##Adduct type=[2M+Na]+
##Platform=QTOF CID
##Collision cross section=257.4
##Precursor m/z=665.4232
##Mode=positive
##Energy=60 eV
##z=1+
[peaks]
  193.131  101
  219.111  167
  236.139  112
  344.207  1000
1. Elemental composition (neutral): C16H27N5O2
2. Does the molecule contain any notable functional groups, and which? amide; urea; piperidine; pyrazole
3. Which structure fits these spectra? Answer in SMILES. CC(NC(=O)NCCC(=O)N1CCCCC1C)c1cnn(C)c1
